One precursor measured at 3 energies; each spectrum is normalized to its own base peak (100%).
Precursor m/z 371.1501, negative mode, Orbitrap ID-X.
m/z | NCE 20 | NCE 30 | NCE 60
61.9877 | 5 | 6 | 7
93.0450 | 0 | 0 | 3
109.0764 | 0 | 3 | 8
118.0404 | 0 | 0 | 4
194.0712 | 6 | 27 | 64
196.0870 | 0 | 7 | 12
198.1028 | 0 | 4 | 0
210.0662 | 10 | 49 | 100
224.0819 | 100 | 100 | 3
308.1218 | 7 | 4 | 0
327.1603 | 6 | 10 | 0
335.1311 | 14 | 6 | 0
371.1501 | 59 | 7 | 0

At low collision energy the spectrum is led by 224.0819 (C13H10N3O-); at high energy, 210.0662 (C12H8N3O-) takes over.
ADDUCT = [M-H]-
FORMULA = C22H20N4O2
SMILES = Cc1cccc(NC(=O)Cn2c(=O)n(-c3ccccc3)c3ncccc32)c1C
